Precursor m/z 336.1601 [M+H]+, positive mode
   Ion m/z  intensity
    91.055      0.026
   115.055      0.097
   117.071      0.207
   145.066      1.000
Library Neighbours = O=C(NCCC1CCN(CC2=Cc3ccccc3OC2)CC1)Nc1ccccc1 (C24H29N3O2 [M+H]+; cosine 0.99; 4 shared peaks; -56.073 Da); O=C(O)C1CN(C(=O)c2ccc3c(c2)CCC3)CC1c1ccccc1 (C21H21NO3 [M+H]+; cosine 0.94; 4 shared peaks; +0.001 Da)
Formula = C21H21NO3
Precursor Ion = C21H22NO3+
Fragments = 145.066 C10H9O+; 117.071 C9H9+; 115.055 C9H7+
Smiles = O=C(c1ccc2c(c1)CCC2)N1CCC(C(=O)O)(c2ccccc2)C1
Instrument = Bruker timsTOF Pro 2
Collision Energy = 40 eV
Ccs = 183.8
